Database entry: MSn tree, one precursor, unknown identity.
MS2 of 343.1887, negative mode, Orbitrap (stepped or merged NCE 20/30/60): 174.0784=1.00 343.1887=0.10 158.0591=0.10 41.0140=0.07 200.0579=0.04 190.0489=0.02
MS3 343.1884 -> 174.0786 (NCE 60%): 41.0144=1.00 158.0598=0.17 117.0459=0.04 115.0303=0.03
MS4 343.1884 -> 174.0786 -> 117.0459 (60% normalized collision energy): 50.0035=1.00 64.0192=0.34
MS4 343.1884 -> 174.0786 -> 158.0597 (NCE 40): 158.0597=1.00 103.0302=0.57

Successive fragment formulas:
C17H23N6O2- -(C9H15NO2)-> C8H8N5- -(CH3N3)-> C7H5N2-
C17H23N6O2- -(C9H15NO2)-> C8H8N5- -(H2N)-> C8H6N4-
ADDUCT	[M-H]-
FORMULA	C17H24N6O2
SMILES	COCCC1(NC(=O)NCc2nc(-c3ccccn3)n[nH]2)CCCC1
